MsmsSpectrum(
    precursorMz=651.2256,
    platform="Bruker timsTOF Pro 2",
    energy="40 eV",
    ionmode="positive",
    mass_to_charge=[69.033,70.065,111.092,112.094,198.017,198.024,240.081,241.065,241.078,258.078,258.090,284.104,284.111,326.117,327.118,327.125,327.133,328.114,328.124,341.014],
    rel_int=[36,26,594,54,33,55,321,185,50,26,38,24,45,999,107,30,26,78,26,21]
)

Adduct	[2M+H]+
Formula	C14H19N3O4S
Fragments	326.117 C14H20N3O4S+, 258.090 C10H16N3O3S+, 111.092 C6H11N2+, 69.033 C4H5O+
Smiles	O=C(c1ccc(S(=O)(=O)NC)cc1)N1CCNC(=O)CC1C
Name	N-methyl-4-(7-methyl-5-oxo-1,4-diazepane-1-carbonyl)benzene-1-sulfonamide
